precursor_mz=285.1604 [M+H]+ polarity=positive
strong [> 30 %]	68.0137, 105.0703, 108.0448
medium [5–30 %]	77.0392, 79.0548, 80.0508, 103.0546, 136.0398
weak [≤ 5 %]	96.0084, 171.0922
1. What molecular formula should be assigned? C17H20N2O2
2. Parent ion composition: C17H21N2O2+
3. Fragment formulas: 108.0448 C6H6NO+; 105.0703 C8H9+; 68.0137 C3H2NO+
4. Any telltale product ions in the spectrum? 77.0392 = phenyl
5. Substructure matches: amide, benzene ring
6. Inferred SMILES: CCN(CCc1ccccc1)C(=O)c1conc1C1CC1
7. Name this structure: 3-cyclopropyl-N-ethyl-N-(2-phenylethyl)-1,2-oxazole-4-carboxamide
8. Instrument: Bruker timsTOF Pro 2
9. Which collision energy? 40 eV
10. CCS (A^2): 163.4
